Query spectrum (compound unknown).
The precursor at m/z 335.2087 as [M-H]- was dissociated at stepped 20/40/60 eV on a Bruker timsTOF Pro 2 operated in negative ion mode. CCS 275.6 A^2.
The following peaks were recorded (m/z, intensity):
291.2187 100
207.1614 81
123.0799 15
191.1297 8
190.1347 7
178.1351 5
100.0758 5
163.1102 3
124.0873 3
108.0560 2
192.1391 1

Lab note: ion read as [M-H]-, so M = 335.2087 + 1.0073 = 336.2160 Da.
18 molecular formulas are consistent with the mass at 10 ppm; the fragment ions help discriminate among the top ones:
C17H28N4O3 -0.5 ppm, 100%
C10H25FN10O2 +4.1 ppm, 97%
C15H33N2O4P -5.4 ppm, 98%
Coverage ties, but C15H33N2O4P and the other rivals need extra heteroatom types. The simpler C17H28N4O3 is right (-0.5 ppm; RDBE 6).
Main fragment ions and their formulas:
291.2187 C16H27N4O-, loss of carbon dioxide (CO2)
207.1614 C11H19N4-, loss of C6H8O3
191.1297 C10H15N4-, loss of C7H12O3
190.1347 C11H16N3-, loss of C6H11NO3
178.1351 C10H16N3-, loss of C7H11NO3
123.0799 C8H11O-, loss of C9H16N4O2
100.0758 C5H10NO-, loss of C12H17N3O2
Fragmentation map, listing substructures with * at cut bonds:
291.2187 *C(C(=O)N1CCC(Cc2n[nH]c(C(C)C)n2)CC1)C(C)C
207.1614 *N1CCC(Cc2n[nH]c(C(C)C)n2)CC1
190.1347 *CCC(CC*)Cc1n[nH]c(C(C)C)n1
Solution: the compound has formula C17H28N4O3 and SMILES CC(C)c1nc(CC2CCN(C(=O)C(C(=O)O)C(C)C)CC2)n[nH]1.
